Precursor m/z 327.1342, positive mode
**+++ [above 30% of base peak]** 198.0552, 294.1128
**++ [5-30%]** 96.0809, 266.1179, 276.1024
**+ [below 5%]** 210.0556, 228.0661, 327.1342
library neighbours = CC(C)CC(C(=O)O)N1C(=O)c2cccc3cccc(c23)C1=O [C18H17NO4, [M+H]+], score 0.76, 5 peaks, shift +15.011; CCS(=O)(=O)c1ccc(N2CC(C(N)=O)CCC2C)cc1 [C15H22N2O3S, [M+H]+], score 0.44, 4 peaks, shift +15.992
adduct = [M+H]+
neutral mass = 326.1267
formula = C18H18N2O4
fragments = 294.1128 C18H16NO3+; 198.0552 C12H8NO2+; 96.0809 C6H10N+
rdbe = 11
name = scriptaid
smiles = O=C(CCCCCN1C(=O)c2cccc3cccc(c23)C1=O)NO
instrument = Orbitrap ID-X
collision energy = NCE 20
